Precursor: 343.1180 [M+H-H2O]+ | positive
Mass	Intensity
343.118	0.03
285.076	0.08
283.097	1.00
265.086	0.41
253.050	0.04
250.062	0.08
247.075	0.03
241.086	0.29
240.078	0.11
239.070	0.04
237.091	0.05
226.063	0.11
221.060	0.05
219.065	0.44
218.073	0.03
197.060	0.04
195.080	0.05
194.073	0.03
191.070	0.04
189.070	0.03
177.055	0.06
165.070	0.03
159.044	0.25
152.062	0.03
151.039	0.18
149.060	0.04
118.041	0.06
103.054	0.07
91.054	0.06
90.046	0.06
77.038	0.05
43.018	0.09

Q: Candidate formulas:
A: C12H20N6O5S (-0.8 ppm), C19H20O7 (+1.1 ppm), C16H21FO8 (-2.1 ppm), C16H12N10O (+4.8 ppm); 50 CHNOPSFCl formulas within 5 ppm
Q: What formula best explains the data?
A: C19H20O7
Q: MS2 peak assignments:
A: 283.097 C17H15O4+; 265.086 C17H13O3+; 241.086 C15H13O3+; 219.065 C12H11O4+; 159.044 C10H7O2+
Q: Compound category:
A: Organoheterocyclic compounds / Benzofurans
Q: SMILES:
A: COC(=O)C1C(CC(C)=O)C=CC(O)C12Oc1cc(C)cc(O)c1C2=O
Q: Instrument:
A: Orbitrap ID-X, MSn scans merged into one pseudo-MS2
Q: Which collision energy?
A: stepped or merged NCE 15/20/40/60
